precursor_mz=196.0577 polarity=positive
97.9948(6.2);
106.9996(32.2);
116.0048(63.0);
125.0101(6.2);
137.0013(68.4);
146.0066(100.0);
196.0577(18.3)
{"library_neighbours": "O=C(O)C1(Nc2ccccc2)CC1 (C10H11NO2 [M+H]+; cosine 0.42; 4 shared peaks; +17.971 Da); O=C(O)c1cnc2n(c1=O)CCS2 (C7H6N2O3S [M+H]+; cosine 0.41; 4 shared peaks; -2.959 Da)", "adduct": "[M+Na]+", "neutral_mass": "173.0688", "candidate_formulas": "C7H11NO4 (-1.9 ppm)", "formula": "C7H11NO4", "precursor_ion": "C7H11NNaO4+", "smiles": "CC(=O)N1CC(OCC(=O)O)C1", "name": "2-[(1-acetylazetidin-3-yl)oxy]acetic acid", "instrument": "Orbitrap ID-X", "collision_energy": "NCE 15%"}
